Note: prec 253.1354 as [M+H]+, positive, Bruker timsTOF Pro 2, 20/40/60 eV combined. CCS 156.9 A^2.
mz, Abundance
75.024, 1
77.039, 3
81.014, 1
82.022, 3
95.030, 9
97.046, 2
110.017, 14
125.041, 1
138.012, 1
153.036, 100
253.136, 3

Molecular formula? C13H17FN2O2
Write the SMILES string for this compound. COc1ccc(C(=O)N2CCNC(C)C2)c(F)c1
